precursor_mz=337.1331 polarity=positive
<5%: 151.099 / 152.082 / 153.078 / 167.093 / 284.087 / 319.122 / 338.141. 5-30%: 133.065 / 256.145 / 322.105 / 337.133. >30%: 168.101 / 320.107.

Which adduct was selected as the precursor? [M+H]+
Which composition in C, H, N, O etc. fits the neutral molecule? C15H20N4O3S
double_bond_equivalents: 8
Structural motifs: amide, sulfonamide, benzene ring, pyrazole
What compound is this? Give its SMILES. CCc1cccc(S(=O)(=O)Nc2c(C(C)C)n[nH]c2C(N)=O)c1
Instrument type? Bruker timsTOF Pro 2
CE: 20 eV
CCS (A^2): 173.5
